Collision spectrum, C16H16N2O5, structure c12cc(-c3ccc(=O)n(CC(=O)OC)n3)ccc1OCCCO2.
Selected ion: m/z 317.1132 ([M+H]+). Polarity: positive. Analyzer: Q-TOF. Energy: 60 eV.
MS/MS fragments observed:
90.034=12, 92.050=14, 115.054=28, 116.051=36, 131.060=13, 142.053=18, 143.060=100, 145.042=15, 159.057=27, 160.059=25, 171.056=92, 172.039=15, 187.051=32, 199.051=46, 200.040=29, 201.048=14
